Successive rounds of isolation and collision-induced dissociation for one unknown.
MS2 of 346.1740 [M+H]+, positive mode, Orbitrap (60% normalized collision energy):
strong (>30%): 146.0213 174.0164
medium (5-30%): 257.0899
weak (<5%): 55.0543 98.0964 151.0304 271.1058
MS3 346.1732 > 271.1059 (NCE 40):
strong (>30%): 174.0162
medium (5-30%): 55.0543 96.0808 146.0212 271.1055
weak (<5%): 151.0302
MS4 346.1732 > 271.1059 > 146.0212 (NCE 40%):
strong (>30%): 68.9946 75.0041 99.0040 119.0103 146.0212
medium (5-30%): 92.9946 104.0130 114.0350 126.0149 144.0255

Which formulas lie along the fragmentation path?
C16H23F3N3O2+ -(C3H9NO)-> C13H14F3N2O+ -(C7H11NO)-> C6H3F3N+
{"formula": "C16H22F3N3O2", "smiles": "CC1CN(C(=O)c2ccncc2C(F)(F)F)CCN1CC(C)(C)O"}
